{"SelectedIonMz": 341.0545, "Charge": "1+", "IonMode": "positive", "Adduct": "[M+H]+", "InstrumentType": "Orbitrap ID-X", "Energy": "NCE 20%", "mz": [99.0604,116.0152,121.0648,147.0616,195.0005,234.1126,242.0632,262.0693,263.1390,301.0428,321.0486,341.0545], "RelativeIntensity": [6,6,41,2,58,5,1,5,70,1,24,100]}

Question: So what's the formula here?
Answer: C10H14F2N4O3S2
Question: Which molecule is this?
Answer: 3,3-difluoro-N-(5-methanesulfonamido-1,3,4-thiadiazol-2-yl)cyclohexane-1-carboxamide
Question: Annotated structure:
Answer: CS(=O)(=O)Nc1nnc(NC(=O)C2CCCC(F)(F)C2)s1
